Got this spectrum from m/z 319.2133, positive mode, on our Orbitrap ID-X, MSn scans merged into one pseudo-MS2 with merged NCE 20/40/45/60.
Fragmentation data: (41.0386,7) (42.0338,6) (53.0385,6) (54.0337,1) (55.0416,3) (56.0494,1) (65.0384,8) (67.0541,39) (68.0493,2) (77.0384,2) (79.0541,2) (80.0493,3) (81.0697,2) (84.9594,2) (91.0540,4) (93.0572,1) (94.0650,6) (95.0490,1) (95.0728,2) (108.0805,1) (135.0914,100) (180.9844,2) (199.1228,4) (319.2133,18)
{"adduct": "[M+H]+", "formula": "C17H26N4O2", "smiles": "C1CCc2nn(C)c(CN3CCOC(C(=O)N4CCCC4)C3)c21"}
